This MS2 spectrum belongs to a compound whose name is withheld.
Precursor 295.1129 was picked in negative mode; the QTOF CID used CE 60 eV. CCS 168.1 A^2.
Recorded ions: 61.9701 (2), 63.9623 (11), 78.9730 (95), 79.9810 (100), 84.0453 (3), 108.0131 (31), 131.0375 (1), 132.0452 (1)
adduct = [M-H]-
formula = C14H20N2O3S
groups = lactam; sulfonamide; benzene ring
name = N-({2-[(2-oxopyrrolidin-1-yl)methyl]phenyl}methyl)ethane-1-sulfonamide
smiles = CCS(=O)(=O)NCc1ccccc1CN1CCCC1=O
